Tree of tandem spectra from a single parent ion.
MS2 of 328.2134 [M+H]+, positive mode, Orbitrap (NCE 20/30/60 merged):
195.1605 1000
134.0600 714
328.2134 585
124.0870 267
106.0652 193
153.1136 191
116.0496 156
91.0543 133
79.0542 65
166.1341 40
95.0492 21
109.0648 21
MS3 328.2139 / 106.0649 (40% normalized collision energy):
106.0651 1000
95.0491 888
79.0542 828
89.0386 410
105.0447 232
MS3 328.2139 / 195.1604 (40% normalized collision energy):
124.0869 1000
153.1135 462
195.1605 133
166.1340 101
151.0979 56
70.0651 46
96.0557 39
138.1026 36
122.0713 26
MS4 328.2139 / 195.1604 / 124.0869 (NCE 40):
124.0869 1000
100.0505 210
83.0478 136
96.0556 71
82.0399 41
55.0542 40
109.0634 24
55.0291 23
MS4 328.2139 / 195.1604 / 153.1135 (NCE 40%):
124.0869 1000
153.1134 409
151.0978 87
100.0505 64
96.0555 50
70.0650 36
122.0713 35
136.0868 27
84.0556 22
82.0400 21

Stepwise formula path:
C18H26N5O+, minus C11H18N4O gives C7H8N+
C18H26N5O+, minus C8H7NO gives C10H19N4+, minus C4H9N gives C6H10N3+
C18H26N5O+, minus C8H7NO gives C10H19N4+, minus C3H6 gives C7H13N4+
formula	C18H25N5O
smiles	CC(C)n1cnnc1C1CCCN(C(=O)c2ccccc2NC)C1
